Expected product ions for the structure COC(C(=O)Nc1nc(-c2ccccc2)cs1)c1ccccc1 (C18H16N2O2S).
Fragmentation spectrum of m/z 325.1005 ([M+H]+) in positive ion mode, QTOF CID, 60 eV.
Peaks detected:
**INTERMEDIATE** 104.0502 [C7H6N+], 116.0502 [C8H6N+], 133.0114, 134.0189, 238.0694
**DOMINANT** 91.0549 [C7H7+], 135.0270, 160.0224 [C9H6NS+]
